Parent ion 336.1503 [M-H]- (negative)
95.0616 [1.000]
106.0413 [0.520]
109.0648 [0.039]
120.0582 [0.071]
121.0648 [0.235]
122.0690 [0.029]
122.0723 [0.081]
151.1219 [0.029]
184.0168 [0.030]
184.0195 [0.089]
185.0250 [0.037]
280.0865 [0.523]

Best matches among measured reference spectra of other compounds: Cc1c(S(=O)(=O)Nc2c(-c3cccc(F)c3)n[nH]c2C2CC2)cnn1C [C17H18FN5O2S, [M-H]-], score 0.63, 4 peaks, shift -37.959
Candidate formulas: C15H23N5O2S (+1.0 ppm), C13H28N3O3PS (-3.9 ppm), C14H25ClF5N (-5.9 ppm), C11H24F4N3O2P (+9.9 ppm); 38 CHNOPSFCl formulas within 10 ppm
Predicted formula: C15H23N5O2S
Fragment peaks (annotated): 280.0865 C11H14N5O2S-; 122.0723 C6H8N3-; 120.0582 C6H6N3-; 106.0413 C5H4N3-; 95.0616 C5H7N2-
double_bond_equivalents: 7
Substructures: sulfonamide, pyrazole, pyrimidine
What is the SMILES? Cc1cc(C)nc(NS(=O)(=O)c2c(C)nn(C(C)(C)C)c2C)n1
Instrument: Bruker timsTOF Pro 2
Energy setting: 40 eV
CCS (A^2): 181.9
